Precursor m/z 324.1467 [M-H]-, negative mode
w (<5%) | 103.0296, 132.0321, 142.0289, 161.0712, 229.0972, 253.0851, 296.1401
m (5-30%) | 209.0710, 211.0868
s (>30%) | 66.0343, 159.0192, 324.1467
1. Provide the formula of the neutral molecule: C17H19N5O2
2. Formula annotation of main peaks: 66.0343 C4H4N-
3. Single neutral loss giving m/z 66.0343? C13H14N4O2
4. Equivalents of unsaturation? 11
5. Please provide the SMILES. CC(C)n1nnc2ccc(NC(=O)CCn3cccc3)cc2c1=O
6. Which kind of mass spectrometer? Orbitrap ID-X
7. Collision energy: merged NCE 20/45/60
